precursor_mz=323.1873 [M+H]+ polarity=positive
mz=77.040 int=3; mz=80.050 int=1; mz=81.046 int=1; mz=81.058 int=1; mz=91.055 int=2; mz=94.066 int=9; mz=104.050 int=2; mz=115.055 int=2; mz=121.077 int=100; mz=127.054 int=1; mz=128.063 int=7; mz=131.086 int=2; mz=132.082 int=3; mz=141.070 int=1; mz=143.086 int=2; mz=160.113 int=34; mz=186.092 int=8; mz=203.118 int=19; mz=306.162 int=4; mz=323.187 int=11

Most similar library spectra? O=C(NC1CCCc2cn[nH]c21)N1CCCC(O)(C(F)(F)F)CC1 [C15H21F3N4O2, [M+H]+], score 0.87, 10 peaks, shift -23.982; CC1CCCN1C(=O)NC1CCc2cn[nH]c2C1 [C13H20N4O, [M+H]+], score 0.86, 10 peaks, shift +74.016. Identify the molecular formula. C19H22N4O. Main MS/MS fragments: 306.162 C19H20N3O+, 203.118 C12H15N2O+, 186.092 C12H12NO+, 160.113 C11H14N+, 128.063 C10H8+, 121.077 C7H9N2+, 94.066 C6H8N+. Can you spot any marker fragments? 77.040 = phenyl. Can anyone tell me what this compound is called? 5-phenyl-N-(4,5,6,7-tetrahydro-1H-indazol-7-yl)-1,2,3,6-tetrahydropyridine-1-carboxamide. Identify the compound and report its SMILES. O=C(NC1CCCc2cn[nH]c21)N1CCC=C(c2ccccc2)C1. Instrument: Bruker timsTOF Pro 2. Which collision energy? stepped 20/40/60 eV. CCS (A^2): 182.8.
